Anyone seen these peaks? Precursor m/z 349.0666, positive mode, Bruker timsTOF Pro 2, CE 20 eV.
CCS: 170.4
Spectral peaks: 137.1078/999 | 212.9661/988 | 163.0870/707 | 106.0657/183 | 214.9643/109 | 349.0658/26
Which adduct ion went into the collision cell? [M+H]+. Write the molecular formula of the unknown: C15H17BrN4O. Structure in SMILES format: Cc1nc(NC(=O)N(C)C(C)c2ccccn2)ccc1Br.
